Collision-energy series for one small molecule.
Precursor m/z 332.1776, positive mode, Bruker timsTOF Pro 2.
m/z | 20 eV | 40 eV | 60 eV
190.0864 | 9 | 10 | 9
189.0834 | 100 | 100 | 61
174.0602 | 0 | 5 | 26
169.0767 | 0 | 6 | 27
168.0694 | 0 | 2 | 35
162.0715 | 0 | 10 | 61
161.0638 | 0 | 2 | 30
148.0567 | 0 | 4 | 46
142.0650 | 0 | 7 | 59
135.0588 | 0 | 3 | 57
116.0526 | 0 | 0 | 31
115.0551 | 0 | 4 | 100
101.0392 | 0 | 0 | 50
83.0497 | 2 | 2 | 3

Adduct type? [M+H]+
Annotate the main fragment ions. 189.0834 C11H10FN2+; 174.0602 C10H7FN2+; 148.0567 C9H7FN+
Formula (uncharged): C18H22FN3O2
Structure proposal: CCOCC1(C(=O)NC(C)c2ccc(-n3cccn3)c(F)c2)CC1
Identified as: 1-(ethoxymethyl)-N-[(1S)-1-[3-fluoro-4-(1H-pyrazol-1-yl)phenyl]ethyl]cyclopropane-1-carboxamide
